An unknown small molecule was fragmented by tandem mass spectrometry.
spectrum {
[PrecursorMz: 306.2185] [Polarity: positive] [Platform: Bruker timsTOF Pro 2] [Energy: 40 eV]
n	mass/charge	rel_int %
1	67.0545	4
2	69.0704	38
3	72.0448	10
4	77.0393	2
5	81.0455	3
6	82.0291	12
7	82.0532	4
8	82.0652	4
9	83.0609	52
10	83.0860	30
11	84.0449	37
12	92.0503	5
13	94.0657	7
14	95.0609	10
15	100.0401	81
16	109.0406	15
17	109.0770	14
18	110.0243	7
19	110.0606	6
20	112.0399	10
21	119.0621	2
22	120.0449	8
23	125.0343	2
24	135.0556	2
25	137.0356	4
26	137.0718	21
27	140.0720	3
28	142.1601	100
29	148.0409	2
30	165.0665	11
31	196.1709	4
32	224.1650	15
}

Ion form [M+H]+; neutral M computed as 306.2185 - 1.0073 = 305.2112.
Got 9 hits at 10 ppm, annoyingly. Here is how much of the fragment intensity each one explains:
C14H28FN3O3 -0.8 ppm, 70%
C17H27N3O2 +2.9 ppm, 100%
C10H24FN9O +8.0 ppm, 69%
C14H31N3O2S -8.1 ppm, 69%
C17H27N3O2 accounts for the largest share of fragment intensity and is selected (+2.9 ppm, RDBE 6).
Fragment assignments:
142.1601 C9H20N+, loss of C8H8N2O2
84.0449 C4H6NO+, loss of C13H22N2O
83.0860 C6H11+, loss of C11H17N3O2
83.0609 C4H7N2+, loss of C13H21NO2
69.0704 C5H9+, loss of C12H19N3O2
Explained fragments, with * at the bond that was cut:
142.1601 *N1CCCCC1CC(C)C
83.0860 *CC(*)CC(C)C
69.0704 *C(*)CC(C)C
Result: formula C17H27N3O2, SMILES CC(C)CC1CCCCN1C(=O)CCc1nc(C2CC2)no1
